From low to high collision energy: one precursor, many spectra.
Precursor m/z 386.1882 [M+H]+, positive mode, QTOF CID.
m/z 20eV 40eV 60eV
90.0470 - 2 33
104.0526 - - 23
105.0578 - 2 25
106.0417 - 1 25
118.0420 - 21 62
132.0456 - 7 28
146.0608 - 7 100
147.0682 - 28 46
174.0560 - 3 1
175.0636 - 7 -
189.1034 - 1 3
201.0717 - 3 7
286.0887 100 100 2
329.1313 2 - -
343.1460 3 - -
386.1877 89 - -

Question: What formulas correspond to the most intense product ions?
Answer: 286.0887 C16H13FNO3+, 147.0682 C9H9NO+, 105.0578 C7H7N+
Question: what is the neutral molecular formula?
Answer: C21H24FN3O3
Question: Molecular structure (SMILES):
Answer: CN1CCN(C(=O)c2ccc(CNC(=O)COc3ccc(F)cc3)cc2)CC1
